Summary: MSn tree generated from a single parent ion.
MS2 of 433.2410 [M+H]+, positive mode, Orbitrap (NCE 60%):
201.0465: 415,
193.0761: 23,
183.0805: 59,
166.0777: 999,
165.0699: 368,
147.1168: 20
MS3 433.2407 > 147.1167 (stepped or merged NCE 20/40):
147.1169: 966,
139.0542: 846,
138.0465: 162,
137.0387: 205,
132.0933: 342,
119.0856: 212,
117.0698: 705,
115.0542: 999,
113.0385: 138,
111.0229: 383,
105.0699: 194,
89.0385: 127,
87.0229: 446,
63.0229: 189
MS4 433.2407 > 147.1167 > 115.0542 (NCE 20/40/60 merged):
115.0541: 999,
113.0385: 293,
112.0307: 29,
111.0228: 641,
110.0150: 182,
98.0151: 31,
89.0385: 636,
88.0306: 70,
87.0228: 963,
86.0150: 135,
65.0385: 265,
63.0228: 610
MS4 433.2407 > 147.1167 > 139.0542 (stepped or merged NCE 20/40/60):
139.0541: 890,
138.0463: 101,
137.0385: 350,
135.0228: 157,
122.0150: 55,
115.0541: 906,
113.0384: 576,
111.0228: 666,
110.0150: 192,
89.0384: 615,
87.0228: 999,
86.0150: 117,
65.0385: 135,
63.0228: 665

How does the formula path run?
C28H34ClN2+ -(C17H19ClN2)-> C11H15+ -(C2H8)-> C9H7+
- Empirical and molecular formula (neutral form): C28H33ClN2
- What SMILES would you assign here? CC(C)(C)c1ccc(CN2CCN(C(c3ccccc3)c3ccc(Cl)cc3)CC2)cc1
- Which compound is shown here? Buclizine
